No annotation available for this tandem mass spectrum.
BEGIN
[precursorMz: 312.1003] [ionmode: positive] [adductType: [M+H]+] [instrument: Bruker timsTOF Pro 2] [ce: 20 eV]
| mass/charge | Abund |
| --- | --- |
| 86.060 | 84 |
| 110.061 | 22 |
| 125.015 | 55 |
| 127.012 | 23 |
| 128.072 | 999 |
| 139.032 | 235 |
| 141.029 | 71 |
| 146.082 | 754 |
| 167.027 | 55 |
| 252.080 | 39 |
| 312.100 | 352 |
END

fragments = 252.080 C13H15ClNO2+; 167.027 C9H8ClO+; 146.082 C6H12NO3+; 139.032 C8H8Cl+; 128.072 C6H10NO2+; 125.015 C7H6Cl+; 86.060 C4H8NO+
formula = C15H18ClNO4
groups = carboxylic acid, amide, benzene ring, morpholine, aryl chloride
smiles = C1CN(C(=O)CCc2ccc(Cl)cc2)CC(CC(=O)O)O1
